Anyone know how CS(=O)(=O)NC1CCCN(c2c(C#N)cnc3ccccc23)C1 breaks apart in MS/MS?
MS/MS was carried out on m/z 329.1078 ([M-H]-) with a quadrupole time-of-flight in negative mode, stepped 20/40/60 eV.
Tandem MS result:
abundant (above 30% of base peak)	93.9968 [CH4NO2S-], 168.0571 [C10H6N3-], 175.0546 [C6H11N2O2S-], 329.1087 [C16H17N4O2S-]
less abundant (5-30%)	78.9735 [HNO2S-], 78.9862 [CH3O2S-], 167.0613 [C11H7N2-], 251.1301 [C15H15N4-]
